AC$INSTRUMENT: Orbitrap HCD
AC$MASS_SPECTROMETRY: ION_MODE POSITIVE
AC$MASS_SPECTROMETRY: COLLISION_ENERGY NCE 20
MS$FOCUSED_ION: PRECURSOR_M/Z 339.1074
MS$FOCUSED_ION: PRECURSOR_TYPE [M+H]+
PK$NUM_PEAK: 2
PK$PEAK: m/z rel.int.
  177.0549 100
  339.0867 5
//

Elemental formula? C16H18O8
Identify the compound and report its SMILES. Cc1cccc2oc(=O)cc(OC3OC(CO)C(O)C(O)C3O)c12
Name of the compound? Gerberinside
Known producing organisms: Ethulia conyzoides, Gerbera jamesonii, among others
